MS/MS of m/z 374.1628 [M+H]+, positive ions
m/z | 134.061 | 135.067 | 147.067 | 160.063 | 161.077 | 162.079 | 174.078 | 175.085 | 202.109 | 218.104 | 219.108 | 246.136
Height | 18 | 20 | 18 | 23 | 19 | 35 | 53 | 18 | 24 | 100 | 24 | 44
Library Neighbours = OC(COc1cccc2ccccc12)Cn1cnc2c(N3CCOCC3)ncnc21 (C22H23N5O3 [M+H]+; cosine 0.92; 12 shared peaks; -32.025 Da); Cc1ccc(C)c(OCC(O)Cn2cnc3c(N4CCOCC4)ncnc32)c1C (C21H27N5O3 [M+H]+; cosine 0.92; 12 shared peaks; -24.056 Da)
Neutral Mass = 373.1550
Candidate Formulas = C19H24N3O3P (0.0 ppm), C18H20FN5O3 (+1.4 ppm), C26H19N3 (-6.4 ppm), C16H30Cl2FNO3 (-8.5 ppm); 72 CHNOPSFCl formulas within 10 ppm
Formula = C18H20FN5O3
Smiles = n1cn(CC(O)COc2ccc(F)cc2)c2ncnc(N3CCOCC3)c12
Instrument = Bruker timsTOF Pro 2
Collision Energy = 60 eV
Ccs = 190.2
